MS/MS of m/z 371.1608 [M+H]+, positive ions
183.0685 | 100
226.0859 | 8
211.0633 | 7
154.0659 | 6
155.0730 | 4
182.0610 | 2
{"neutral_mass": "370.1529", "formula": "C20H22N2O5", "fragments": "226.0859 C14H12NO2+, 211.0633 C13H9NO2+, 183.0685 C12H9NO+, 155.0730 C11H9N+, 154.0659 C11H8N+", "smiles": "COc1cccc(Nc2ccccc2C(=O)N2CCOC(CC(=O)O)C2)c1", "name": "2-(4-{2-[(3-methoxyphenyl)amino]benzoyl}morpholin-2-yl)acetic acid", "instrument": "Bruker timsTOF Pro 2", "collision_energy": "60 eV", "ccs": "183.5"}
